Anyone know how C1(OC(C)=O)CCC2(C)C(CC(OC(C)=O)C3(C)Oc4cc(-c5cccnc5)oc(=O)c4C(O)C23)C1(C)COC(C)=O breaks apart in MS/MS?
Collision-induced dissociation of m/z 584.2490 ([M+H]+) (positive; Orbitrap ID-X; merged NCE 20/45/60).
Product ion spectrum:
- intense, >30%: 584.2496 [C31H38NO10+] / 202.0501 [C11H8NO3+] / 148.0392
- moderate, 5-30%: 318.1130 [C20H16NO3+] / 283.1337 / 265.1227 / 239.1437 / 215.0706 / 185.1327 / 171.0807 [C12H11O+] / 122.0599 / 106.0285 / 78.0337 [C5H4N+]
- faint, <5%: 237.1278 / 169.1013 / 104.0492
